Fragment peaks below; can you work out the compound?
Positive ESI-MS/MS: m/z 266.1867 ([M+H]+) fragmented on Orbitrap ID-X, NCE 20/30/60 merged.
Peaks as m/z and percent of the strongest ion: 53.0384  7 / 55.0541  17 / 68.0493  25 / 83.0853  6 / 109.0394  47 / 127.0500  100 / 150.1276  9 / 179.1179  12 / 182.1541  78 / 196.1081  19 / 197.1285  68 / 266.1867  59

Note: [M+H]+ assumed; M = 266.1867 - 1.0073 = 265.1794 Da.
Note: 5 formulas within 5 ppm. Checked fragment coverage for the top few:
C7H23N9S -1.1 ppm, 37%
C14H23N3O2 +1.5 ppm, 100%
C11H24FN3O3 -2.8 ppm, 6%
C9H24ClN7 +4.7 ppm, 9%
m/z 109.0394 fits C5H5N2O+ from C14H23N3O2 but has no sub-formula in C7H23N9S.
In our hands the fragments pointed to C14H23N3O2: +1.5 ppm, RDBE 5.
Major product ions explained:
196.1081 C9H14N3O2+, loss of C5H10
179.1179 C10H15N2O+, loss of C4H9NO
109.0394 C5H5N2O+, loss of C9H19NO
68.0493 C4H6N+, loss of C10H18N2O2
55.0541 C4H7+, loss of C10H17N3O2
53.0384 C4H5+, loss of C10H19N3O2
Fragment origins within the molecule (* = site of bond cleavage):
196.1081 *n1nc(C(=O)N2CC(C)(O)C2)cc1C
179.1179 *C(=O)c1cc(C)n(C(CC)CC)n1
109.0394 *C(=O)c1cc(C)n(*)n1
68.0493 *N1CC(*)(C)C1
Identified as CCC(CC)n1nc(C(=O)N2CC(C)(O)C2)cc1C (molecular formula C14H23N3O2).
